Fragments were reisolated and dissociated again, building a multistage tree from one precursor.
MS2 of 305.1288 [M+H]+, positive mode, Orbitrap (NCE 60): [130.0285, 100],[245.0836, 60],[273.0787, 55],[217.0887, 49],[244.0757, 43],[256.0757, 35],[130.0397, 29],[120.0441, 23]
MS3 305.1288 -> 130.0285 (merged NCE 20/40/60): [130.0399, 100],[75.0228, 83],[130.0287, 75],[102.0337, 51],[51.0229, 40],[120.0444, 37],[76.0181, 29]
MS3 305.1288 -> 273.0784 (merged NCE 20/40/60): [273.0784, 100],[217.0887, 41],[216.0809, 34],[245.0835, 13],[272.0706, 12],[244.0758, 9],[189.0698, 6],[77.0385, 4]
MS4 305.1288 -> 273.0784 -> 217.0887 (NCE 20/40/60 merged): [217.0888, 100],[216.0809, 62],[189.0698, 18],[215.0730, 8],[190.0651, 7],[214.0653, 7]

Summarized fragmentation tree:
C19H17N2O2+ -(C11H13NO)-> C8H4NO+
C19H17N2O2+ -(CH6N)-> C18H11NO2+ -(C2O2)-> C16H11N+
{"formula": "C19H16N2O2", "smiles": "COc1ccc(C=Nc2ccccc2C(N)=O)c2ccccc12"}
